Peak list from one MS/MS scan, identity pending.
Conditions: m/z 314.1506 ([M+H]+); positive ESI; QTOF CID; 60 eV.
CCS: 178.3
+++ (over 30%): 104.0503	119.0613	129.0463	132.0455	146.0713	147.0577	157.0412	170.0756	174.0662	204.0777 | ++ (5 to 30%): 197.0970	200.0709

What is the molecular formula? C17H19N3O3
Which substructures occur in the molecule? amide; benzene ring; pyrazole
Best-matching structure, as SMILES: CC(=O)Nc1[nH]nc(C2CCCC2)c1-c1ccc2c(c1)OCO2
